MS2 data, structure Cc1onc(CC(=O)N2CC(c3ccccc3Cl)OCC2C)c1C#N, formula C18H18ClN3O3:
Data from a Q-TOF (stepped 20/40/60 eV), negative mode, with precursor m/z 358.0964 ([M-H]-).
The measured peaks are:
107.0249 / 7 C5H3N2O- | 121.0397 / 9 C6H5N2O- | 147.0203 / 12 C7H3N2O2- | 153.0112 / 13 C8H6ClO- | 304.0743 / 18 C16H15ClNO3- | 314.1092 / 6 C17H17ClN3O- | 316.0843 / 20 C16H15ClN3O2- | 358.0975 / 100 C18H17ClN3O3-
Collision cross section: 186.4
